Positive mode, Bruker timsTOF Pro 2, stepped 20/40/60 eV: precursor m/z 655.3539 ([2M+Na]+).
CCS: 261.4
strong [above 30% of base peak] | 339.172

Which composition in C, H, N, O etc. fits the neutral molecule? C15H28N2O3S
